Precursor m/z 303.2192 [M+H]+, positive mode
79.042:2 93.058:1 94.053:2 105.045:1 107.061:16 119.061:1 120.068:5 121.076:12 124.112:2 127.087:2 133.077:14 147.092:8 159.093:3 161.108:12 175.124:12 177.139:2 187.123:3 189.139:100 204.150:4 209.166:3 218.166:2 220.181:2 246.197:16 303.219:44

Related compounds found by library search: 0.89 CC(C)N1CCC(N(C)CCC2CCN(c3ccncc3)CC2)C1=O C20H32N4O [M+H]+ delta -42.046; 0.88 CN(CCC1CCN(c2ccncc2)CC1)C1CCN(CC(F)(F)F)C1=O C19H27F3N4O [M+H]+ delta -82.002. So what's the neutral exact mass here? 302.2107. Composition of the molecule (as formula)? C17H26N4O. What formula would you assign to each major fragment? 246.197 C15H24N3+, 189.139 C12H17N2+, 161.108 C10H13N2+, 133.077 C8H9N2+, 107.061 C6H7N2+. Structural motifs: lactam; tertiary amine; pyridine; piperidine. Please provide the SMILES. C1(CCN(C)C2CCNC2=O)CCN(c2ccncc2)CC1. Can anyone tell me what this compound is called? 3-[methyl({2-[1-(pyridin-4-yl)piperidin-4-yl]ethyl})amino]pyrrolidin-2-one. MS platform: Bruker timsTOF Pro 2. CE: 40 eV. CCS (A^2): 173.0.
